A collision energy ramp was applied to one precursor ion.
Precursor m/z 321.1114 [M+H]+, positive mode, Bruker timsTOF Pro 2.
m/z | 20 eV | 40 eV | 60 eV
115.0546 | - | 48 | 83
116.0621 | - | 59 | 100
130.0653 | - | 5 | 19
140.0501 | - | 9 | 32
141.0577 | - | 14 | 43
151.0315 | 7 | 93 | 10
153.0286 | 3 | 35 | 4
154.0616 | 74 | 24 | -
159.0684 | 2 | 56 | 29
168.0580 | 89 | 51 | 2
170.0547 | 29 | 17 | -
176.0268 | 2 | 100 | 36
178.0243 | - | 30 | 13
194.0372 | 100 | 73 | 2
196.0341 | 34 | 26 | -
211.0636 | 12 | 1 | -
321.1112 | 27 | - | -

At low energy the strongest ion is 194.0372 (C10H9ClNO+), but at high energy 116.0621 (C9H8+) outgrows it.
{"fragments": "211.0636 C10H12ClN2O+; 194.0372 C10H9ClNO+; 176.0268 C10H7ClN+; 168.0580 C9H11ClN+; 154.0616 C6H8N3O2+; 151.0315 C9H8Cl+; 141.0577 C10H7N+; 140.0501 C10H6N+", "formula": "C15H17ClN4O2", "smiles": "Cc1noc(CCNC(=O)N2CCc3c(Cl)cccc3C2)n1"}
